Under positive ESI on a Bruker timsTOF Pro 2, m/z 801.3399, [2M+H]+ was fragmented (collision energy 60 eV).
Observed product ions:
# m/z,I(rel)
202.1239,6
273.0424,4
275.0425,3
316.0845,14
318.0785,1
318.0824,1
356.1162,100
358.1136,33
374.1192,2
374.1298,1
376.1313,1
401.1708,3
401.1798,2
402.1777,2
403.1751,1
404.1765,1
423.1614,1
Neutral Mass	400.1666
Precursor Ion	C42H51Cl2N8O4+
Fragments	356.1162 C19H19ClN3O2+; 316.0845 C16H15ClN3O2+; 202.1239 C13H16NO+
Formula	C21H25ClN4O2
Rdbe	11
Groups	amide; benzene ring; pyridine; piperidine; aryl chloride
Smiles	CN(C)C(=O)c1cnc(NCc2ccc(C(=O)N3CCCCC3)cc2)c(Cl)c1
